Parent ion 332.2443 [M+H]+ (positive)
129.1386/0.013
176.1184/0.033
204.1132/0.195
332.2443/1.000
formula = C18H29N5O
rdbe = 7
smiles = CCCN1CCN(C(=O)C2CCCN(c3nccc(C)n3)C2)CC1
name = 4-METHYL-2-[3-(4-PROPYLPIPERAZINE-1-CARBONYL)PIPERIDIN-1-YL]PYRIMIDINE
instrument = Orbitrap ID-X
collision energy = 20% (normalized)
